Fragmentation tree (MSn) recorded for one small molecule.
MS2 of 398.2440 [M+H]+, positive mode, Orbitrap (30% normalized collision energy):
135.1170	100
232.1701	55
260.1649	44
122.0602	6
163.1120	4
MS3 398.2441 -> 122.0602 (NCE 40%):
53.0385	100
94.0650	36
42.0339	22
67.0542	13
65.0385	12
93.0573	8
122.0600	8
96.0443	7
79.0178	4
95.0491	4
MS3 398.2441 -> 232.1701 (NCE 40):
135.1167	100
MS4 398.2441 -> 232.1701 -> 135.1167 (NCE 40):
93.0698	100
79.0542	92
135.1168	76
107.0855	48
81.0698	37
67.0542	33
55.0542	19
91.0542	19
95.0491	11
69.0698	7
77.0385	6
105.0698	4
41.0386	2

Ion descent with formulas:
C23H32N3O3+ -(C16H24N2O2)-> C7H8NO+
C23H32N3O3+ -(C8H10N2O2)-> C15H22NO+ -(C5H7NO)-> C10H15+
Suggest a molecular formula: C23H31N3O3
Any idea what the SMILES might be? COc1ccc(CNC(=O)C2CCCN2C(=O)C23CC4CC(CC(C4)C2)C3)cn1
